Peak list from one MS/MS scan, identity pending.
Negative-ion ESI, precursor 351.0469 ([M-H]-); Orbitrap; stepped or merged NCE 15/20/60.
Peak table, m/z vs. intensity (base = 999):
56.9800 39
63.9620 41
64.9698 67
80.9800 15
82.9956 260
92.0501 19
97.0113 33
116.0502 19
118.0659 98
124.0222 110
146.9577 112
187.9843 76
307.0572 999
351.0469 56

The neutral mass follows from [M-H]- as 351.0469 + 1.0073 = 352.0542 Da.
5 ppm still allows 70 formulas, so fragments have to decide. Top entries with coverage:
C10H17ClN6O2S2 -0.3 ppm, 100%
C11H20F3O3PS2 -0.5 ppm, 83%
C12H20ClF3O2S2 -1.0 ppm, 82%
C13H18FO6PS -1.1 ppm, 77%
C15H16N2O4S2 -2.8 ppm, 100%
Result: C15H16N2O4S2 (-2.8 ppm, RDBE 9). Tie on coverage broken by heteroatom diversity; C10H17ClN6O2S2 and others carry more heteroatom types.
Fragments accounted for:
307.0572 C14H15N2O2S2-, loss of carbon dioxide (CO2)
187.9843 C6H6NO2S2-, loss of C9H9NO2
146.9577 C4H3O2S2-, loss of C11H12N2O2
118.0659 C8H8N-, loss of C7H7NO4S2
82.9956 C4H3S-, loss of C11H12N2O4S
Fragment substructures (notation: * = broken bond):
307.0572 *c1cc(S(=O)(=O)N2CCN(c3ccccc3)CC2)cs1
146.9577 *c1cc(S(*)(=O)=O)cs1
82.9956 *c1csc(*)c1
The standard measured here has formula C15H16N2O4S2 and structure O=C(O)c1cc(S(=O)(=O)N2CCN(c3ccccc3)CC2)cs1.
